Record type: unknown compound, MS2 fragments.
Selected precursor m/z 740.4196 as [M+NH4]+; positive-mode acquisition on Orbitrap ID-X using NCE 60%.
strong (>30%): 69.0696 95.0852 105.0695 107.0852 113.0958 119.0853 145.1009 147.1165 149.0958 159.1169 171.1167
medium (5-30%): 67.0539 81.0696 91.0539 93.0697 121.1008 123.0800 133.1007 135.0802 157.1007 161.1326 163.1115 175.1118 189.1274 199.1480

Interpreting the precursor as [M+NH4]+ gives M = 740.4196 - 18.0338, i.e. 722.3858 Da.
Candidate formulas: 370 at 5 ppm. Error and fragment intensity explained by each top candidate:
C44H47FN8O +0.1 ppm, 100%
C35H58N6O6S2 -0.2 ppm, 100%
C38H58O13 -2.7 ppm, 100%
Equal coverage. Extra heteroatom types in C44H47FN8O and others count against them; C38H58O13 stands (-2.7 ppm, RDBE 10).
Observed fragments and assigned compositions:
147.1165 C11H15+, loss of C27H47NO13
145.1009 C11H13+, loss of C27H49NO13
113.0958 C7H13O+, loss of C31H49NO12
95.0852 C7H11+, loss of C31H51NO13
69.0696 C5H9+, loss of C33H53NO13; prenyl cation
Best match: Arvenin II (C38H58O13), SMILES CC(=O)OC(C)(C)CCC(=O)C(C)(O)C1C(O)CC2(C)C3CC=C4C(CC(OC5OC(CO)C(O)C(O)C5O)C(=O)C4(C)C)C3(C)C(=O)CC12C
Q: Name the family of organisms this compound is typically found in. Cucurbitaceae
